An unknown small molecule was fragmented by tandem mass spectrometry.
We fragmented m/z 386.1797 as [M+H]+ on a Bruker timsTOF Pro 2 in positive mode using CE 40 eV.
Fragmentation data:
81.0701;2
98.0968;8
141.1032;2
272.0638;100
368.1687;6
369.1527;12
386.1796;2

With [M+H]+ as the ion type, we get M = 386.1797 - 1.0073 = 385.1724.
At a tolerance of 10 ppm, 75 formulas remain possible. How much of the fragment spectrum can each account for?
C17H22F3N5O2 -0.4 ppm, 100%
C12H28N5O7P -0.5 ppm, 100%
C11H24FN7O7 +0.8 ppm, 100%
C20H21F2N5O +2.6 ppm, 100%
C14H23N7O6 +3.7 ppm, 100%
Fragments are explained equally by C20H21F2N5O and C14H23N7O6; identified formula C20H21F2N5O (+2.6 ppm, RDBE 12).
Peak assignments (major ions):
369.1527 C20H19F2N4O+, loss of ammonia (H3N)
368.1687 C20H20F2N5+, loss of water (H2O)
272.0638 C14H8F2N3O+, loss of C6H14N2
98.0968 C6H12N+, loss of C14H10F2N4O
Each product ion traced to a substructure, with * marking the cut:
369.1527 *CC1CCCCN1C(=O)c1cnn2c(-c3ccccc3)cc(C(F)F)nc12
272.0638 *C(=O)c1cnn2c(-c3ccccc3)cc(C(F)F)nc12
Here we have 1-[(2S)-1-[5-(difluoromethyl)-7-phenylpyrazolo[1,5-a]pyrimidine-3-carbonyl]piperidin-2-yl]methanamine, C20H21F2N5O, whose SMILES is NCC1CCCCN1C(=O)c1cnn2c(-c3ccccc3)cc(C(F)F)nc12.
